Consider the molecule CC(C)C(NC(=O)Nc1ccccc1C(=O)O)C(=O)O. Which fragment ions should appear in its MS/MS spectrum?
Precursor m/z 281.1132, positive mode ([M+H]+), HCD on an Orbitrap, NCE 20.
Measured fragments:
strong [30-100%]: 120.0438 [C7H6NO+]; 138.0544 [C7H8NO2+]. medium [5-30%]: 72.0803 [C4H10N+]; 118.0857 [C5H12NO2+]. weak [0-5%]: 146.0232 [C8H4NO2+].
